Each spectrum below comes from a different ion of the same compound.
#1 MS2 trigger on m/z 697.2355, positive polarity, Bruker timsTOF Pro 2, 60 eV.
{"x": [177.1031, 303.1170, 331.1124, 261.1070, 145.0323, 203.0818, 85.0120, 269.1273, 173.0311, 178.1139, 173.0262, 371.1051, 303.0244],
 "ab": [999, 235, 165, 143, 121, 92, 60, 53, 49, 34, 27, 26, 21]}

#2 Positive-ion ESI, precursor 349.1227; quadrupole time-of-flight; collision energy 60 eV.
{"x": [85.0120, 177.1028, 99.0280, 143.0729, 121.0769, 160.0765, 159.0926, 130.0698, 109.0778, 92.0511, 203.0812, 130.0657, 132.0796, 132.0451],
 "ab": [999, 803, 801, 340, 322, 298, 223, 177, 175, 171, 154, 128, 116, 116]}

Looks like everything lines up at 348.1141 from 697.2355 as [2M+H]+; 348.1154 from 349.1227 as [M+H]+ neutral.
{"formula": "C17H20N2O4S", "fragments": "from the [2M+H]+ precursor, 203.0818 C11H11N2O2+; 177.1031 C10H13N2O+; 145.0323 C6H9O2S+; 85.0120 C4H5S+", "smiles": "O=C(CC1(C(=O)O)CCSC1)Nc1cccc(N2CCCC2=O)c1"}
